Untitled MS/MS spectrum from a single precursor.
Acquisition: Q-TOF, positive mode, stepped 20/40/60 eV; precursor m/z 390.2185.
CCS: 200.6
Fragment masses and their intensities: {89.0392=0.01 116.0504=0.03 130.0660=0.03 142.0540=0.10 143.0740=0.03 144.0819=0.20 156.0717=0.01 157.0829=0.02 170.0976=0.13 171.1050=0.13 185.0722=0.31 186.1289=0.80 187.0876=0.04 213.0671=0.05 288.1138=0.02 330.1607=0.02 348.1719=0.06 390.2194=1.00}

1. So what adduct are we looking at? [M+H]+
2. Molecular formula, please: C24H27N3O2
3. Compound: N-[2,6-bis(propan-2-yl)phenyl]-6-methyl-4-oxo-1-phenyl-1,4-dihydropyridazine-3-carboxamide
4. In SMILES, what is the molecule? Cc1cc(=O)c(C(=O)Nc2c(C(C)C)cccc2C(C)C)nn1-c1ccccc1
